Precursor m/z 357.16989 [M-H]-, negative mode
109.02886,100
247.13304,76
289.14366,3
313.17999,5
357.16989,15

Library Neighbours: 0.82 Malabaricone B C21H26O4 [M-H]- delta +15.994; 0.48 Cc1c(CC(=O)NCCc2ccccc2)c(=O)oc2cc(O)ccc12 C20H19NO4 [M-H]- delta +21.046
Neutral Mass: 358.1780
Candidate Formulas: C22H27FOS (+1.4 ppm), C21H26O5 (-2.4 ppm), C14H31O8P (+4.2 ppm), C14H32ClN2O4P (-4.6 ppm); 30 CHNOPSFCl formulas within 5 ppm
Formula: C21H26O5
Precursor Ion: C21H25O5-
Np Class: Polyketides > Aromatic polyketides
Groups: ketone; phenol; benzene ring; long alkyl chain
Smiles: O=C(CCCCCCCCc1ccc(O)c(O)c1)c1c(O)cccc1O
Name: Malabaricone C
Instrument: Orbitrap ID-X
Collision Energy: NCE 45%
